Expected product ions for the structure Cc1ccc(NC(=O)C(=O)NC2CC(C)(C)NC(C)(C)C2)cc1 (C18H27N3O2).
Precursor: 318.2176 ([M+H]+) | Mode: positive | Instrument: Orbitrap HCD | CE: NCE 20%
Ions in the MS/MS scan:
# abundant
58.0651 [C3H8N+]	123.1168 [C9H15+]	245.1289 [C14H17N2O2+]	318.2184 [C18H28N3O2+]
# low abundance
84.0806 [C5H10N+]	140.1431 [C9H18N+]	219.1135 [C12H15N2O2+]	301.1913 [C18H25N2O2+]
